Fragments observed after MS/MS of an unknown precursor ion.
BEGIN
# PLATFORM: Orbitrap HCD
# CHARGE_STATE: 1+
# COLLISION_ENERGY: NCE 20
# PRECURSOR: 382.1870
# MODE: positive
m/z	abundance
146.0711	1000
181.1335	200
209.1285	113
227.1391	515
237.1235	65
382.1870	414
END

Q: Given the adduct [M+H]+, what is the neutral mass? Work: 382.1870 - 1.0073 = 381.1797 Da.
Candidates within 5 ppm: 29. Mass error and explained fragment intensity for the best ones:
C18H25F2N5S -0.4 ppm, 83%
C20H23N5O3 -1.0 ppm, 100%
C15H24ClN9O +1.3 ppm, 100%
C17H24FN5O4 -4.0 ppm, 100%
Fragment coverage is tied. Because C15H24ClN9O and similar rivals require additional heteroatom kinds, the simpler C20H23N5O3 is chosen (-1.0 ppm; RDBE 12).
Fragment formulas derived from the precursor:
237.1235 C12H17N2O3+, loss of C8H7N3
209.1285 C11H17N2O2+, loss of C9H7N3O
181.1335 C10H17N2O+, loss of C10H7N3O2
146.0711 C8H8N3+, loss of C12H16N2O3
Possible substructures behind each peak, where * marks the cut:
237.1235 *C(=O)CN1C(=O)NC2(CC(C)CC(C)C2)C1=O
209.1285 *CN1C(=O)NC2(CC(C)CC(C)C2)C1=O
146.0711 *Nc1ccc2nccnc2c1
Hence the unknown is C(=O)(CN1C(=O)NC2(CC(C)CC(C)C2)C1=O)Nc1ccc2nccnc2c1, corresponding to C20H23N5O3.
